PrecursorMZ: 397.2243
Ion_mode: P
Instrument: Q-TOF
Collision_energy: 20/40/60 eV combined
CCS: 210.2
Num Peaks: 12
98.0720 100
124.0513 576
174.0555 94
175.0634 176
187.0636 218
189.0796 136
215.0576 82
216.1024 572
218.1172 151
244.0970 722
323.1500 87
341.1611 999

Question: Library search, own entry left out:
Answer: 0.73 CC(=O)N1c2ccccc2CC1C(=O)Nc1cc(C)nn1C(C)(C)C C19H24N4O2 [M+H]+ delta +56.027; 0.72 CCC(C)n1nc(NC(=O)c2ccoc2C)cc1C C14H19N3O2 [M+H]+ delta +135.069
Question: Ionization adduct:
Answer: [M+H]+
Question: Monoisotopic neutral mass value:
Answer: 396.2161
Question: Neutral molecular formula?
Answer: C22H28N4O3
Question: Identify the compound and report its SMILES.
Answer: CCOc1cc2c(c3[nH]c(C(=O)Nc4cc(C)nn4C(C)(C)C)cc13)OC(C)C2
